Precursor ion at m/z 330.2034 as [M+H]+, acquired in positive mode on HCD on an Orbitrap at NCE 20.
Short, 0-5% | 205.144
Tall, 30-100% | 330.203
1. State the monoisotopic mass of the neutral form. 329.1964
2. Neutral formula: C16H23N7O
3. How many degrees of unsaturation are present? 9
4. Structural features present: amide; piperidine; pyrazole; pyrimidine
5. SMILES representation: CN(C)c1cc(N2CCCC(NC(=O)c3ccnn3C)C2)ncn1
6. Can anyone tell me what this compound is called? N-{1-[6-(DIMETHYLAMINO)PYRIMIDIN-4-YL]PIPERIDIN-3-YL}-1-METHYL-1H-PYRAZOLE-5-CARBOXAMIDE
